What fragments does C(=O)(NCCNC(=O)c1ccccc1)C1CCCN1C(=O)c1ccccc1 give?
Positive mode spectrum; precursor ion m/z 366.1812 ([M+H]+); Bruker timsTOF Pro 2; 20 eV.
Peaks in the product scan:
174.092|1.00
202.087|0.79
105.035|0.14
366.182|0.04
348.172|0.02
CCS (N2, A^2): 188.6
